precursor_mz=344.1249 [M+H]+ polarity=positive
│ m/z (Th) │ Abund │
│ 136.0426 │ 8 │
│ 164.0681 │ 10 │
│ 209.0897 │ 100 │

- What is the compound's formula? C12H20F3N3O3S
- Peak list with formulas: 209.0897 C8H12F3N2O+; 164.0681 C7H9F3N+; 136.0426 C4H10NO2S+
- Molecular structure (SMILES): O=C(NCC1CCN(CC(F)(F)F)C1)N1CCS(=O)(=O)CC1
- Instrument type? Orbitrap ID-X
- Which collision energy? 30% (normalized)
